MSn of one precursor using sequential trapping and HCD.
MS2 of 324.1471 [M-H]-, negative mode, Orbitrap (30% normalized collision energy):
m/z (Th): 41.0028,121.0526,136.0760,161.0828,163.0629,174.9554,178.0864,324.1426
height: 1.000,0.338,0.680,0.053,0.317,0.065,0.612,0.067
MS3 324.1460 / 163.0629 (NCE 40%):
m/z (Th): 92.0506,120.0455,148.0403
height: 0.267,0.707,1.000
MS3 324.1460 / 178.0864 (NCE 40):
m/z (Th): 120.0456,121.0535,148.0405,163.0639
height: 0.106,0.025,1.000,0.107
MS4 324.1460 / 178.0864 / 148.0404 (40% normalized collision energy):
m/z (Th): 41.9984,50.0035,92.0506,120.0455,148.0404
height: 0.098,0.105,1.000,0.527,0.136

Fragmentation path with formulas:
C17H18N5O2-, minus C7H6N4 gives C10H12NO2-, minus C2H6 gives C8H6NO2-
Q: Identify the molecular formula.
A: C17H19N5O2
Q: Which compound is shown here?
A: 3-({IMIDAZO[1,2-A]PYRAZIN-3-YL}AMINO)-N-(4-METHOXY-2-METHYLPHENYL)PROPANAMIDE
Q: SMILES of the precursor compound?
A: COc1ccc(NC(=O)CCNc2cnc3cnccn23)c(C)c1
